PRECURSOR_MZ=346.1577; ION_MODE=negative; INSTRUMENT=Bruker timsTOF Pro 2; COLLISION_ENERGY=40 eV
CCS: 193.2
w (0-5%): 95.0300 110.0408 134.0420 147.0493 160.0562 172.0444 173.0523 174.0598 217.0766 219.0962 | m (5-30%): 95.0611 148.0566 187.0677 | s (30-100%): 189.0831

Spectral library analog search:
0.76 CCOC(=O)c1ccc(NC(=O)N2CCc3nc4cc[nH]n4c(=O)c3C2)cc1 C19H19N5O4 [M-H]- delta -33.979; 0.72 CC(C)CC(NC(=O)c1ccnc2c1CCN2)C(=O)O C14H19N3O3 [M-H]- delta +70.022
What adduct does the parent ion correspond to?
[M-H]-
Formula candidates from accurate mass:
C10H24ClF2N7O2 (+0.5 ppm), C18H22FN3O3 (+1.3 ppm), C13H25F4N3OS (-1.4 ppm), C9H26ClN7O5 (-9.8 ppm); 51 CHNOPSFCl formulas within 10 ppm
Give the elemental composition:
C18H22FN3O3
Compute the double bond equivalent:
9
Structure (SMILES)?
Cc1nn(-c2ccc(F)cc2)c(C)c1C(=O)NC(CC(C)C)C(=O)O
